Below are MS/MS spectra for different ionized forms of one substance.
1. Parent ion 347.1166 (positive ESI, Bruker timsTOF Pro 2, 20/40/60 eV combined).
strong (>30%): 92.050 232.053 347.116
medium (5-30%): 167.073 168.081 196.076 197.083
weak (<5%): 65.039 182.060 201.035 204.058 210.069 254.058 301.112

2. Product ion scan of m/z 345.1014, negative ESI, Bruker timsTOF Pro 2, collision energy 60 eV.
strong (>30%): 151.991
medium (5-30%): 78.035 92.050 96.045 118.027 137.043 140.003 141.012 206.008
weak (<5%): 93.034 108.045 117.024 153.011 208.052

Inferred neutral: 346.1093 from 347.1166 as [M+H]+, 346.1087 from 345.1014 as [M-H]-
Formula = C18H19ClN2O3
Fragments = from the [M+H]+ precursor, 232.053 C13H11ClNO+, 196.076 C13H10NO+, 168.081 C12H10N+, 167.073 C12H9N+, 92.050 C6H6N+
Smiles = O=C(O)C1CCCN1Cc1cc(Cl)ccc1OCc1cccnc1
